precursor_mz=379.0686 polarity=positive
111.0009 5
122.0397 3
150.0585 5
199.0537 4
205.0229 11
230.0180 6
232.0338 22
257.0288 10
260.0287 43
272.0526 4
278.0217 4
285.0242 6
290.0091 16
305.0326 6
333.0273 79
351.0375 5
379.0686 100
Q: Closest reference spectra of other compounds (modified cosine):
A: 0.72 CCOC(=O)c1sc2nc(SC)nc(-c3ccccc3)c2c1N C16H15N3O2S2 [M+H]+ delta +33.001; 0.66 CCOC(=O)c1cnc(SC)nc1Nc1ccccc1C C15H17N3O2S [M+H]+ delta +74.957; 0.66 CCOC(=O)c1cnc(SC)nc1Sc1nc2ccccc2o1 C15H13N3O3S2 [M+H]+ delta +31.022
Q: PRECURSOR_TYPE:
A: [M+H]+
Q: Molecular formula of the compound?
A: C16H15FN4O2S2
Q: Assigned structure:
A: CCOC(=O)c1sc2nc(SC)nc(Nc3ccc(F)cc3)c2c1N
Q: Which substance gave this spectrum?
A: ethyl 5-amino-4-(4-fluoroanilino)-2-(methylsulfanyl)thieno[2,3-d]pyrimidine-6-carboxylate
Q: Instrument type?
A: Orbitrap ID-X
Q: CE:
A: stepped or merged NCE 20/45/60
